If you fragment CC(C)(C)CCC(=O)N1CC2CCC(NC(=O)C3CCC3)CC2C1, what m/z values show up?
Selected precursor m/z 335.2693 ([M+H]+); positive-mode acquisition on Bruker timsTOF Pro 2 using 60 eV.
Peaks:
67.054 7 C5H7+
72.044 7 C3H6NO+
79.054 9 C6H7+
95.086 68 C7H11+
100.076 13 C5H10NO+
124.112 100 C8H14N+
141.139 18 C8H17N2+
236.201 9 C15H26NO+
CCS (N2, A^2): 187.7
